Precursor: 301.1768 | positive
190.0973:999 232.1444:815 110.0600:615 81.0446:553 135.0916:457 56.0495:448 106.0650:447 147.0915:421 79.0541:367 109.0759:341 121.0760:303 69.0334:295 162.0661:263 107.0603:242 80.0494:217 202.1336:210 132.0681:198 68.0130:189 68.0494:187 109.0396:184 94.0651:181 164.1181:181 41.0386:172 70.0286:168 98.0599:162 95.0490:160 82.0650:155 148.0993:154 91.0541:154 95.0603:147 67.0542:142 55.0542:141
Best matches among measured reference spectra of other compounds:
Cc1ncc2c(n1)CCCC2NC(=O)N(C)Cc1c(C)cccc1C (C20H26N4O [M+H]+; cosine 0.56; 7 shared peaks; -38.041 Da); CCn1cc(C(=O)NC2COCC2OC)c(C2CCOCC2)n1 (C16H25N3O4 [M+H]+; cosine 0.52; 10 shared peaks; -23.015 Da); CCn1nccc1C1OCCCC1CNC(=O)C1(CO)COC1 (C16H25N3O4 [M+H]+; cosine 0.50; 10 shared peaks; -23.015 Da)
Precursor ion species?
[M+H]+
Formulas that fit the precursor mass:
C15H20N6O (-1.1 ppm), C10H20F4N6 (+3.2 ppm), C12H21FN6O2 (-4.9 ppm); 10 CHNOPSFCl formulas within 5 ppm
Which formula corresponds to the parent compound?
C15H20N6O
Q: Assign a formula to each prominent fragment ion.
232.1444 C13H18N3O+, 190.0973 C10H12N3O+, 147.0915 C9H11N2+, 135.0916 C8H11N2+, 110.0600 C6H8NO+, 106.0650 C7H8N+, 81.0446 C4H5N2+, 56.0495 C3H6N+
Annotated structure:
O=C(CCCn1cncn1)N1CCn2nc(C3CC3)cc2C1
Instrument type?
Orbitrap ID-X
Collision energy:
60% (normalized)
